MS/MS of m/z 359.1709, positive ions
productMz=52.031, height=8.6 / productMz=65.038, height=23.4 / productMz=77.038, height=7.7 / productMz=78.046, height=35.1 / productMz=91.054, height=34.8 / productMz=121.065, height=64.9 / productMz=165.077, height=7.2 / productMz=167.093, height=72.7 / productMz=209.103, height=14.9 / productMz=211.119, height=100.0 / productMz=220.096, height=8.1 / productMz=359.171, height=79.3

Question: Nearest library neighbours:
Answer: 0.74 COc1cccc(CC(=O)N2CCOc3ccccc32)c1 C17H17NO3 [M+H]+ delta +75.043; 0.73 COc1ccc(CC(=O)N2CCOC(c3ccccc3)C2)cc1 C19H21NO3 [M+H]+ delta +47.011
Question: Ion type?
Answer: [M+H]+
Question: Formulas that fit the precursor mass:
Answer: C14H26F3N2O3P (+0.9 ppm), C18H22N4O4 (-1.3 ppm), C11H19F5N8 (-4.6 ppm); 33 CHNOPSFCl formulas within 5 ppm
Question: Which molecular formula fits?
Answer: C18H22N4O4
Question: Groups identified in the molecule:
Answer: amide, methoxy, benzene ring, morpholine
Question: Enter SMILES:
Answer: COc1cccc(CC(=O)Nc2cnn(C)c(=O)c2N2CCOCC2)c1
Question: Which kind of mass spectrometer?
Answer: Orbitrap ID-X, MSn scans merged into one pseudo-MS2
Question: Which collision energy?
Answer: NCE 20/40/45/60 merged
